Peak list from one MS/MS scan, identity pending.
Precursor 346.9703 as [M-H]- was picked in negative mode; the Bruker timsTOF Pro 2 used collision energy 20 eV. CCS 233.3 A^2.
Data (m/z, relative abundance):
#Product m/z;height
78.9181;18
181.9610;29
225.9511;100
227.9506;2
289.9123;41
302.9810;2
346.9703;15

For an [M-H]- ion, the uncharged species has mass 346.9703 + 1.0073 = 347.9776 Da.
Allowing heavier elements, C11H13BrN2O4S fits at -1.0 ppm (RDBE 6).
Formulas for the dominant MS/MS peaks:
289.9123 C8H5BrNO4S-, loss of C3H7N
225.9511 C8H5BrNO2-, loss of C3H7NO2S
181.9610 C7H5BrN-, loss of C4H7NO4S
78.9181 Br-, loss of C11H12N2O4S; bromide
Possible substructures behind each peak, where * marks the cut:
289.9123 *S(=O)(=O)Nc1cc(Br)c(C)c(C(=O)O)c1
225.9511 *Nc1cc(Br)c(C)c(C(=O)O)c1
181.9610 *Nc1cc(*)c(C)c(Br)c1
With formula C11H13BrN2O4S, the structure that explains the spectrum is Cc1c(Br)cc(NS(=O)(=O)N2CCC2)cc1C(=O)O.
